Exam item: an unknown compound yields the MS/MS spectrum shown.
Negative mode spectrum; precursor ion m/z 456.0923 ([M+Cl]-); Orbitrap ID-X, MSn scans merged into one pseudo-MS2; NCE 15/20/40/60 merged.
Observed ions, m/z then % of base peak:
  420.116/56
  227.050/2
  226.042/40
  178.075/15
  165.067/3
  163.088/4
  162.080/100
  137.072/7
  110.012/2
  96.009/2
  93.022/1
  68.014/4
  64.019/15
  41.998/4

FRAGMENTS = 420.116 C20H23ClN3O3S-, 137.072 C7H9N2O-, 64.019 C4H2N-
FORMULA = C20H24ClN3O3S
GROUPS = amide, sulfonamide, benzene ring, pyrrolidine, aryl chloride
SMILES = C1CCN(S(=O)(=O)c2c[nH]c(C(=O)N3CCCC3)c2)C1Cc1ccccc1Cl
